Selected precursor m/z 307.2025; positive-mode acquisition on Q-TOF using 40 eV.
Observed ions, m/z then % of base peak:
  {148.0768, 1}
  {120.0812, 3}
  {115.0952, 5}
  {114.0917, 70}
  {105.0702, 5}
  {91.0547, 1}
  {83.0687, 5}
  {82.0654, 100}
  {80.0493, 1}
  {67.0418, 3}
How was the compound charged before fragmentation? [M+H]+. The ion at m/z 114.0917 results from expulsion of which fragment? C11H15NO2. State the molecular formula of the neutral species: C17H26N2O3. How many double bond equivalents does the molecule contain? 6. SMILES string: CCOCc1ccccc1CNC(=O)C1CC(OC)CN1C.
